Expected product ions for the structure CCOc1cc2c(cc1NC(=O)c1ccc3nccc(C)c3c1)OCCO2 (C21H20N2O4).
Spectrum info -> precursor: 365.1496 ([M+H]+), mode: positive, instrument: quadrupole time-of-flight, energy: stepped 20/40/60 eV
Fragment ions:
115.0548:2[C9H7+] 142.0654:11[C10H8N+] 143.0735:100[C10H9N+] 166.0503:6[C8H8NO3+] 170.0605:17[C11H8NO+] 235.0871:8 251.0818:3 252.0894:7 280.0846:9[C16H12N2O3+] 308.1155:2[C18H16N2O3+] 319.1082:2[C19H15N2O3+] 336.1107:11[C19H16N2O4+] 365.1504:87[C21H21N2O4+]
